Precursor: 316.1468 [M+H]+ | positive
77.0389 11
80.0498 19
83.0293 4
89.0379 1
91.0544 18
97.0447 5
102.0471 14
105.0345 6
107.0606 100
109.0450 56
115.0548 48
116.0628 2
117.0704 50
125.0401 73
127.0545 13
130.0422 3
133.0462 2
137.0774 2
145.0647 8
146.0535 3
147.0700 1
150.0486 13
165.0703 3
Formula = C17H18FN3O2
Fragments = 127.0545 C10H7+, 125.0401 C7H6FO+, 117.0704 C9H9+, 115.0548 C9H7+, 109.0450 C7H6F+, 107.0606 C6H7N2+, 91.0544 C7H7+, 80.0498 C5H6N+
Smiles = Nc1ccc(CC(=O)NC2CCCOc3c(F)cccc32)nc1
Instrument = Bruker timsTOF Pro 2
Collision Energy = 60 eV
Ccs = 179.5
